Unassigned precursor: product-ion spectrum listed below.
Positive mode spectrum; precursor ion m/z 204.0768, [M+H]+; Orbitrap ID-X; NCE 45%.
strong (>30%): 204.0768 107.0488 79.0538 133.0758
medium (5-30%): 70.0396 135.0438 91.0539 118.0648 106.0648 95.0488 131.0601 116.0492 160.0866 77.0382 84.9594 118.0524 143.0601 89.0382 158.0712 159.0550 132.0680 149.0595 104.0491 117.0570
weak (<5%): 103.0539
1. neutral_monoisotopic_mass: 203.0695
2. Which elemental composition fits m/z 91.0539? C7H7+
3. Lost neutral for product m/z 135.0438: C2H3N3
4. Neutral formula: C10H9N3O2
5. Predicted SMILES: Cc1cc(C(=O)O)ccc1-n1cncn1
